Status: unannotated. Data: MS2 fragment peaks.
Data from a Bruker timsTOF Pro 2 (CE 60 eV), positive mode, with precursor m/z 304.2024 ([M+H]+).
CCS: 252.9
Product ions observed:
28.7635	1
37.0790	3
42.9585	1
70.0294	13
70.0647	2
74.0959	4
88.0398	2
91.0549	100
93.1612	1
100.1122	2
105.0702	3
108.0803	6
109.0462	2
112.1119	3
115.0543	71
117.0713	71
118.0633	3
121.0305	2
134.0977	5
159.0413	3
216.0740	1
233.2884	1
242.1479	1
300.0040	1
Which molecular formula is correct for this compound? C17H25N3O2. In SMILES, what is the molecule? CCC(C)NC(=O)C(C)NC(=O)NC1CC1c1ccccc1.
